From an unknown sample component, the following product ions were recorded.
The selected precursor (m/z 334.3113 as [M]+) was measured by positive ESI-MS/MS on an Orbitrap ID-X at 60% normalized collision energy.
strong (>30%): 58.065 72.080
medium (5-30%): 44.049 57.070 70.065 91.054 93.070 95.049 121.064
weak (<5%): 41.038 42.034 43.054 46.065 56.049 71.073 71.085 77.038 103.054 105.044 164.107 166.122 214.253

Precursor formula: C22H40NO+. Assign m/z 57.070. C4H9+. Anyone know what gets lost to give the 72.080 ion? C18H30O. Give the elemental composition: C22H40NO+. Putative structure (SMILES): CCCCCCCCCCCC[N+](C)(C)CCOc1ccccc1. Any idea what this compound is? Domiphen.
